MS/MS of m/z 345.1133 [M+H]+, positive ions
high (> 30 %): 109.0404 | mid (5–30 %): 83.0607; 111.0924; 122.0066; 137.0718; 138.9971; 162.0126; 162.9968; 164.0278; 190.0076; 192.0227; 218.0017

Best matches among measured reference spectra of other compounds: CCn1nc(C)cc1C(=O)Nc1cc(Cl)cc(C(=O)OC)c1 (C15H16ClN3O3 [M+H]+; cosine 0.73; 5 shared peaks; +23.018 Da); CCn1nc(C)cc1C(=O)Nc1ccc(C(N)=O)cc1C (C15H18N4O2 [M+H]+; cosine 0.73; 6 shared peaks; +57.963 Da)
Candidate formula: C15H16N6O2S
Q: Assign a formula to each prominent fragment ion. 218.0017 C9H4N3O2S+; 192.0227 C8H6N3OS+; 190.0076 C8H4N3OS+; 162.0126 C7H4N3S+; 137.0718 C7H9N2O+; 111.0924 C6H11N2+; 109.0404 C5H5N2O+; 83.0607 C4H7N2+
Structure, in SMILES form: n1(CC)nc(C)cc1C(=O)Nc1nc(-c2c[nH]c(C(N)=O)c2)cs1
Molecule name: N-[4-(5-carbamoyl-1H-pyrrol-3-yl)-1,3-thiazol-2-yl]-1-ethyl-3-methyl-1H-pyrazole-5-carboxamide
Which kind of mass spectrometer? Bruker timsTOF Pro 2
Collision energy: 60 eV
Collision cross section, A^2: 189.2
